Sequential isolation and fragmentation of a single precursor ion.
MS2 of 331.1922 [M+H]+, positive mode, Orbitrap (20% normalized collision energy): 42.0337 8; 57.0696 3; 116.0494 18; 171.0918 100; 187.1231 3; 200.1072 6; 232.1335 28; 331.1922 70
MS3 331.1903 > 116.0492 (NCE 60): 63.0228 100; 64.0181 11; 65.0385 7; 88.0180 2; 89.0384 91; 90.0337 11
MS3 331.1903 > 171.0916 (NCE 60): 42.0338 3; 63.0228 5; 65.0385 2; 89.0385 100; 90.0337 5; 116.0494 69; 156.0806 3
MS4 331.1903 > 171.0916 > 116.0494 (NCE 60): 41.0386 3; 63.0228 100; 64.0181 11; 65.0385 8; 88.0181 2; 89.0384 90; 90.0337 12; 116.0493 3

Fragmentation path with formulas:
C21H23N4+ -(C13H17N3)-> C8H6N+
C21H23N4+ -(C10H12N2)-> C11H11N2+ -(C3H5N)-> C8H6N+
Give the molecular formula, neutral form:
C21H22N4
Putative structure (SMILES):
CC(C)c1nc2ccccc2n1C1CN(Cc2cccc(C#N)c2)C1
